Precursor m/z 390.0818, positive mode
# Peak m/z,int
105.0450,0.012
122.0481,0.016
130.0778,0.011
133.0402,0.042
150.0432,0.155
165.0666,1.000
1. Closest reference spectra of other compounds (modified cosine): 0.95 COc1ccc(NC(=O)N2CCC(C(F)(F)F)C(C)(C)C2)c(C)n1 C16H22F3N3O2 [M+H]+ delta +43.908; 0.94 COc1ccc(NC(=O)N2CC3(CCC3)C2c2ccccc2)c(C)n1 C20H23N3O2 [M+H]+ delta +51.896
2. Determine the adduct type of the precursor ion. [M+H]+
3. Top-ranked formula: C18H20BrN3O2
4. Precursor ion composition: C18H21BrN3O2+
5. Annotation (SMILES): c1cc(OC)nc(C)c1NC(=O)N1CC(Cc2ccccc2Br)C1
6. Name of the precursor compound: 3-[(2-bromophenyl)methyl]-N-(6-methoxy-2-methylpyridin-3-yl)azetidine-1-carboxamide
7. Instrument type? Bruker timsTOF Pro 2
8. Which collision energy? 40 eV
9. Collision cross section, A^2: 189.3
